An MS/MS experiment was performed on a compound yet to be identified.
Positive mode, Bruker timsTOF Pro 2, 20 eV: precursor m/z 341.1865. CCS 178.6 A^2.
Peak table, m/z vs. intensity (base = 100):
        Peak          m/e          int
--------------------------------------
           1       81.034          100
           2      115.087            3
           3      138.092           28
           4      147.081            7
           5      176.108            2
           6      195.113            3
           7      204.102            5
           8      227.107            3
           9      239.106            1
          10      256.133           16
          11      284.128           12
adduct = [M+H]+
precursor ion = C20H25N2O3+
fragments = 256.133 C16H18NO2+, 138.092 C8H12NO+, 81.034 C5H5O+
formula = C20H24N2O3
smiles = Cc1ccc(CCC(=O)NCC(=O)N(Cc2ccco2)C2CC2)cc1
name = N-({cyclopropyl[(furan-2-yl)methyl]carbamoyl}methyl)-3-(4-methylphenyl)propanamide
